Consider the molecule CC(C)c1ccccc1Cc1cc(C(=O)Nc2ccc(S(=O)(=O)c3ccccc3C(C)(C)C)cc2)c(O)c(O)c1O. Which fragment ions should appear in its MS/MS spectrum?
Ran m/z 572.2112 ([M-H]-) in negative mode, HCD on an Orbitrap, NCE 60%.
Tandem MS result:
283.0965 100 C17H15O4-
255.1016 81 C16H15O3-
183.1173 24
239.1068 20 C16H15O2-
227.1070 16 C15H15O2-
240.0420 12 C14H8O4-
301.1068 11
212.0472 10 C13H8O3-
